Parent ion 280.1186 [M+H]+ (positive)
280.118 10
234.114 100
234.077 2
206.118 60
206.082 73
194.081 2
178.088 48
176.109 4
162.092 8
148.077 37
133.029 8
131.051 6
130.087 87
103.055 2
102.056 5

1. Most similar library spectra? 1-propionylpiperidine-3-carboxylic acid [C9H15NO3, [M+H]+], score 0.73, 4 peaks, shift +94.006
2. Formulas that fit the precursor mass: C14H17NO5 (+2.3 ppm), C9H17F4NO4 (+7.0 ppm), C15H18FNOS (+7.2 ppm); 19 CHNOPSFCl formulas within 10 ppm
3. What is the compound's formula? C14H17NO5
4. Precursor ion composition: C14H18NO5+
5. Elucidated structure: CCOCC(=O)N1CCOc2ccccc2C1C(=O)O
6. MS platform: Bruker timsTOF Pro 2
7. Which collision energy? stepped 20/40/60 eV
8. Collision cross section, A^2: 160.7
